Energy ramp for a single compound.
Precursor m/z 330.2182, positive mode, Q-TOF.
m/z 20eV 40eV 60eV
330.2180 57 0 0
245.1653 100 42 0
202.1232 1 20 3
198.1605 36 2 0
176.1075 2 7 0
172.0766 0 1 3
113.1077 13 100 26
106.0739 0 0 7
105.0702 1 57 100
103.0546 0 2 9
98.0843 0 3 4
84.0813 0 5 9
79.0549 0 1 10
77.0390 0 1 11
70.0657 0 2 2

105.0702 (C8H9+) becomes the base peak at high energy, while 245.1653 (C15H21N2O+) holds that role at low energy.
ADDUCT	[M+H]+
FRAGMENTS	245.1653 C15H21N2O+; 202.1232 C13H16NO+; 198.1605 C10H20N3O+; 113.1077 C6H13N2+; 105.0702 C8H9+; 79.0549 C6H7+; 77.0390 C6H5+
FORMULA	C19H27N3O2
SMILES	C=CCNC(=O)C(C)N1CCN(C(=O)Cc2ccccc2C)CC1
NAME	2-{4-[2-(2-methylphenyl)acetyl]piperazin-1-yl}-N-(prop-2-en-1-yl)propanamide
